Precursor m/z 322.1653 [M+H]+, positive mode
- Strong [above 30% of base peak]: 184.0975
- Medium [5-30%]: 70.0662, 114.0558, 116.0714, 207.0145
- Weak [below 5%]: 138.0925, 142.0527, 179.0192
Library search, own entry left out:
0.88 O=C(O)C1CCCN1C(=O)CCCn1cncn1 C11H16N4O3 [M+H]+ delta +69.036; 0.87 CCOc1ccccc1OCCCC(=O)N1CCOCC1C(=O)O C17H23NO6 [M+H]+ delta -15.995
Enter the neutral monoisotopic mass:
321.1576
Proposed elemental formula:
C17H23NO5
Groups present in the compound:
carboxylic acid; amide; benzene ring; pyrrolidine
Report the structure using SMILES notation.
CCOc1ccccc1OCCCC(=O)N1CCCC1C(=O)O
Instrument:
Bruker timsTOF Pro 2
CE:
40 eV
Collision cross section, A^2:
173.5
